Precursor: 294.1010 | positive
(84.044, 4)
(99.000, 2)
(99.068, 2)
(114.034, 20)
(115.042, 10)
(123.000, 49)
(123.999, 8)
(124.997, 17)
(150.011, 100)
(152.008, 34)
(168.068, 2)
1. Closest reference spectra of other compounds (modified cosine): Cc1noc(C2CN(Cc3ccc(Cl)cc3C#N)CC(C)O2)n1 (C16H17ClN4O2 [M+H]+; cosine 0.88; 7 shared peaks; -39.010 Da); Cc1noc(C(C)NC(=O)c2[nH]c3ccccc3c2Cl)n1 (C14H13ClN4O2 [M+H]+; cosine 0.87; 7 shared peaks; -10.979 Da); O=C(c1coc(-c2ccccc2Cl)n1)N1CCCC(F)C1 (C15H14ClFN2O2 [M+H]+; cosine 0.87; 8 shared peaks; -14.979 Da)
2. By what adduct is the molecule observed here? [M+H]+
3. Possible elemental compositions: C7H15F4N5OS (+1.3 ppm), C14H16ClN3O2 (+2.1 ppm), C12H12FN5O3 (+4.5 ppm); 39 CHNOPSFCl formulas within 10 ppm
4. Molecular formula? C14H16ClN3O2
5. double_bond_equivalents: 8
6. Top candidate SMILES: CC1OCCN(Cc2ccc(Cl)cc2C#N)C1C(N)=O
7. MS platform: Bruker timsTOF Pro 2
8. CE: 60 eV
9. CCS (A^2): 164.6
